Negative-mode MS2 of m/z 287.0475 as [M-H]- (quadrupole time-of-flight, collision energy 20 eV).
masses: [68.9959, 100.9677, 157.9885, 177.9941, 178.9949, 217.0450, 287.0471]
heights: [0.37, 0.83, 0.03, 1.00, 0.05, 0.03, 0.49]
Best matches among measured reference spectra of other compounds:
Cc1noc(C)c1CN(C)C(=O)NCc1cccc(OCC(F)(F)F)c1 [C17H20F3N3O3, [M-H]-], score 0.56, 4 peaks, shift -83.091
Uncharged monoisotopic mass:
288.0544
Formula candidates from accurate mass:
C12H11F3N2OS (+1.2 ppm), C11H10F2N2O5 (-3.5 ppm), C13H14ClFO4 (-5.9 ppm), C9H15F2O6P (-9.2 ppm); 56 CHNOPSFCl formulas within 10 ppm
From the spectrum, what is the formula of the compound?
C12H11F3N2OS
Determine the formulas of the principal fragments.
217.0450 C11H9N2OS-, 177.9941 C6H3F3NS-, 157.9885 C6H2F2NS-, 100.9677 CF3S-, 68.9959 CF3-
What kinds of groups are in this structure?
amide, thioether, pyridine, trifluoromethyl
Candidate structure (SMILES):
c1(SC(F)(F)F)ncccc1C(=O)NC1CC=CC1
